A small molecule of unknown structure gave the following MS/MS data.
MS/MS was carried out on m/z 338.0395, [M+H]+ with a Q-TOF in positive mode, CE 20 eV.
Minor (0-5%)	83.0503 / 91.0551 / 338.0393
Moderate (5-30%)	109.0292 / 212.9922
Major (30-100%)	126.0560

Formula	C15H16BrNO3
Groups	amide, alcohol, benzene ring, furan, aryl bromide
Name	N-[2-(3-bromophenyl)-1-hydroxypropan-2-yl]-5-methylfuran-2-carboxamide
Smiles	C(O)C(C)(NC(=O)c1ccc(C)o1)c1cccc(Br)c1
